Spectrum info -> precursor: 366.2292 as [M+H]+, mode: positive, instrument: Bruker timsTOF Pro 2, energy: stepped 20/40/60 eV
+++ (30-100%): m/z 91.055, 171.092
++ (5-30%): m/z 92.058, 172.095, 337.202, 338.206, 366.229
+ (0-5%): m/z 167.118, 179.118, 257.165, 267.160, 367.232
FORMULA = C21H27N5O
FRAGMENTS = 337.202 C20H25N4O+, 171.092 C11H11N2+, 167.118 C9H15N2O+, 91.055 C7H7+
SMILES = CCn1nccc1C1OCCC1CNCc1cnn(Cc2ccccc2)c1
